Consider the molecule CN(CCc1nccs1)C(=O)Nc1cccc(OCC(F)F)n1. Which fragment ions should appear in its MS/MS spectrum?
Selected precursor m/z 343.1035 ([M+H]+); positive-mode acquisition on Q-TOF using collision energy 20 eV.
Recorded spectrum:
abundant (>30%): [143.064 [C6H11N2S+] / 201.047 [C8H7F2N2O2+]]
less abundant (5-30%): [100.022 [C4H6NS+] / 196.076]
low abundance (<5%): [145.060 / 169.043 [C7H9N2OS+]]
CCS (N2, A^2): 175.0
